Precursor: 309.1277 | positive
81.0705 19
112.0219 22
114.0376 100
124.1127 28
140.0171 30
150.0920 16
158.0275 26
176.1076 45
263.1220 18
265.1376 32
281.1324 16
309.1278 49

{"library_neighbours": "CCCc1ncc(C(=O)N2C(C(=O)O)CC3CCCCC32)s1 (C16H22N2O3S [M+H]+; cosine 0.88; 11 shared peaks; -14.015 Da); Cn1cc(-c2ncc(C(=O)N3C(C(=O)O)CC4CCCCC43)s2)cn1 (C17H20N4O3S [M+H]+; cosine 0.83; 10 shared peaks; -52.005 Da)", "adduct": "[M+H]+", "formula": "C15H20N2O3S", "precursor_ion": "C15H21N2O3S+", "fragments": "281.1324 C14H21N2O2S+; 265.1376 C14H21N2OS+; 263.1220 C14H19N2OS+; 140.0171 C6H6NOS+; 124.1127 C8H14N+; 114.0376 C5H8NS+; 112.0219 C5H6NS+; 81.0705 C6H9+", "smiles": "CCc1ncc(C(=O)N2C(C(=O)O)CC3CCCCC32)s1", "name": "1-(2-ethyl-1,3-thiazole-5-carbonyl)-octahydro-1H-indole-2-carboxylic acid", "instrument": "Bruker timsTOF Pro 2", "collision_energy": "40 eV", "ccs": "172.4"}
